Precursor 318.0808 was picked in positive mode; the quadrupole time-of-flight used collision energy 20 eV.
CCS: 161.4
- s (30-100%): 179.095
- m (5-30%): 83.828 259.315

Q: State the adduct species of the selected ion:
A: [M+H-CH3OH]+
Q: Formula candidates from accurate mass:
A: C10H16F5N5OS (+0.5 ppm), C11H18F3NO8 (+3.7 ppm), C17H19NO5S (+3.9 ppm), C15H13F6N3 (-4.7 ppm), C12H17ClF5N3O (+4.9 ppm); 83 CHNOPSFCl formulas within 10 ppm
Q: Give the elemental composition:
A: C17H19NO5S
Q: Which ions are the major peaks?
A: 179.095 C10H13NO2+
Q: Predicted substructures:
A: ester, methoxy, aniline nitrogen, sulfonamide, benzene ring
Q: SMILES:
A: O=C(OC)c1ccccc1N(CC)S(=O)(=O)c1ccccc1OC
